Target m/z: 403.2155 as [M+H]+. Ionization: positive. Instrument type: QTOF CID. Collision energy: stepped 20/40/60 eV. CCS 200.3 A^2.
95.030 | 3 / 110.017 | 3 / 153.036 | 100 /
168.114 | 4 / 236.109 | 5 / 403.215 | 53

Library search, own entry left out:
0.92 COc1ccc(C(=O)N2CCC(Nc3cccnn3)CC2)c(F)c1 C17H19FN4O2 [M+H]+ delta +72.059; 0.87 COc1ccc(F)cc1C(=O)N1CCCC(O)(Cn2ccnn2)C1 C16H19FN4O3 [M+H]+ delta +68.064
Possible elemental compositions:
C12H32FN8O2PS (-2.1 ppm), C13H32ClFN8OS (-2.5 ppm), C21H27FN4O3 (+3.7 ppm), C11H31N8O6P (-5.5 ppm), C15H32ClFN4O5 (+9.2 ppm); 90 CHNOPSFCl formulas within 10 ppm
State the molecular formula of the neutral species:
C21H27FN4O3
Major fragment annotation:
236.109 C13H15FNO2+; 153.036 C8H6FO2+
2D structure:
COc1ccc(C(=O)N2CCCC(n3ncc(N(C)C(C)C)cc3=O)C2)c(F)c1
